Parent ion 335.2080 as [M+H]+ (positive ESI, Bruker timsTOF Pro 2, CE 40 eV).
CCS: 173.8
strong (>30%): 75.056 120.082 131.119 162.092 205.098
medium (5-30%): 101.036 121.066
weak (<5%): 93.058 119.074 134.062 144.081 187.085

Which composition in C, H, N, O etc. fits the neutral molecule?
C17H26N4O3
Assign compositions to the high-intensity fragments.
205.098 C11H13N2O2+, 162.092 C10H12NO+, 131.119 C6H15N2O+, 120.082 C8H10N+, 101.036 C3H5N2O2+, 75.056 C2H7N2O+
Determine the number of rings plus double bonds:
7
Substructures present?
amide, urea, benzene ring
Annotated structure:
CC(=O)Nc1ccc(CCNC(=O)NCC(=O)NC(C)(C)C)cc1
